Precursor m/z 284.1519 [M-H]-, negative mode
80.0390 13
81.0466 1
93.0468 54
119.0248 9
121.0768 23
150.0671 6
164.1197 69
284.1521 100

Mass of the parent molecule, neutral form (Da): 285.1590. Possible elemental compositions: C15H19N5O (+0.8 ppm), C15H27NS2 (+2.4 ppm), C13H24N3O2P (-5.0 ppm), C14H24ClN3O (-5.7 ppm), C12H25F2NO2S (+6.2 ppm); 15 CHNOPSFCl formulas within 10 ppm. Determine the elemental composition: C15H19N5O. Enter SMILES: CN(CC1CCc2nccn2C1)C(=O)Nc1ccncc1. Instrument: Bruker timsTOF Pro 2. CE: 20/40/60 eV combined. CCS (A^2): 172.7.
